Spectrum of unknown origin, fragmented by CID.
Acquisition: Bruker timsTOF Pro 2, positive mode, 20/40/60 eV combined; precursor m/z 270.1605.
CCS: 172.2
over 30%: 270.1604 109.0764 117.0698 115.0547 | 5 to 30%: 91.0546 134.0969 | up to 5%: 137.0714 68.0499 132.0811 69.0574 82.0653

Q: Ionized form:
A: [M+H]+
Q: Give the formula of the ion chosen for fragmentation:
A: C16H20N3O+
Q: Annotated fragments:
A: 137.0714 C7H9N2O+, 134.0969 C9H12N+, 132.0811 C9H10N+, 117.0698 C9H9+, 115.0547 C9H7+, 109.0764 C6H9N2+, 91.0546 C7H7+, 68.0499 C4H6N+
Q: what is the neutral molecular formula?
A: C16H19N3O
Q: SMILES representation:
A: Cc1n[nH]c(C)c1CC(=O)N1Cc2ccccc2C1C
